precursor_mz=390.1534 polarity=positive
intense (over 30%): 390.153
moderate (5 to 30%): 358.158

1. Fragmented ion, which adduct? [M+Na]+
2. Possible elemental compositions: C19H21N5O3 (-0.7 ppm), C10H23FN9O3P (-1.0 ppm), C12H26F4N3O3P (-1.7 ppm), C18H25NO7 (+2.9 ppm); 26 CHNOPSFCl formulas within 5 ppm
3. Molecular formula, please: C19H21N5O3
4. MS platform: Orbitrap ID-X
5. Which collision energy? NCE 20
